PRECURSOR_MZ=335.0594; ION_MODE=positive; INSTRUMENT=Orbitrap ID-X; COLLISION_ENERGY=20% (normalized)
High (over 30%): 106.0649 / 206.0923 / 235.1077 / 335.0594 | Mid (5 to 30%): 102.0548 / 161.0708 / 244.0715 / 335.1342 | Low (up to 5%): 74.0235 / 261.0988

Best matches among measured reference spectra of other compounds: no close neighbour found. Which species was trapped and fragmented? [M+H]+. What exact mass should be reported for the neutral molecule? 334.0524. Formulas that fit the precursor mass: C11H17F3O4S2 (+0.3 ppm), C9H11F5N4O2S (-0.5 ppm), C17H10N4O2S (-1.0 ppm), C8H19ClN4O4S2 (-4.5 ppm); 51 CHNOPSFCl formulas within 5 ppm. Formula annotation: C17H10N4O2S.
